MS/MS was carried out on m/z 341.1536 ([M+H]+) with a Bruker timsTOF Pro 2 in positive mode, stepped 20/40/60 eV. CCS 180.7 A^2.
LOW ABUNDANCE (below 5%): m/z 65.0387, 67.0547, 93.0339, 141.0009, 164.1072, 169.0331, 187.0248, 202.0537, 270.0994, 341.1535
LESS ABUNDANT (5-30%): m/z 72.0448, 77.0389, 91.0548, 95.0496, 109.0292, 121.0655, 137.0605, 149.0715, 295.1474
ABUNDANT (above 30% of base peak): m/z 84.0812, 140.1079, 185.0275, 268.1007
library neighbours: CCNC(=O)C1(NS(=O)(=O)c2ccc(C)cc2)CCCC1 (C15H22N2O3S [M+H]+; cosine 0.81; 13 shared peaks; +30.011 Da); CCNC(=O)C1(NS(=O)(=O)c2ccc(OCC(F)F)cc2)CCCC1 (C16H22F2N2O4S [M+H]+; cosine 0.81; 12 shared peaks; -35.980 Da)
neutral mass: 340.1457
formula: C16H24N2O4S
smiles: CCNC(=O)C1(NS(=O)(=O)c2ccc(OCC)cc2)CCCC1
